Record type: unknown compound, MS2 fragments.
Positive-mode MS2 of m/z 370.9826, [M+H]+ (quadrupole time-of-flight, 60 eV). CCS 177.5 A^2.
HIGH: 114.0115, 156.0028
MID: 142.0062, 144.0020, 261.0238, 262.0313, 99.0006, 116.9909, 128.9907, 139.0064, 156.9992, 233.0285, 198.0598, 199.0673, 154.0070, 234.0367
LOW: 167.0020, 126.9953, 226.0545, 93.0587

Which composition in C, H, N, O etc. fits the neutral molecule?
C15H9Cl2FN2O2S
In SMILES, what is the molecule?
O=C(CSc1nc2cc(Cl)ccc2o1)Nc1ccc(F)cc1Cl
Name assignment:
2-[(5-chloro-1,3-benzoxazol-2-yl)sulfanyl]-N-(2-chloro-4-fluorophenyl)acetamide
